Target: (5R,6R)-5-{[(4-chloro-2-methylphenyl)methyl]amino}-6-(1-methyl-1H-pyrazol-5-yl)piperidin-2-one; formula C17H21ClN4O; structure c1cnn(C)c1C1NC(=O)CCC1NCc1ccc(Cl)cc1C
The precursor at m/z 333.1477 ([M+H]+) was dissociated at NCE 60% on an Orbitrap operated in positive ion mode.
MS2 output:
strong | 139.0316
medium | 103.0547,104.0625
weak | 95.0495,95.0607
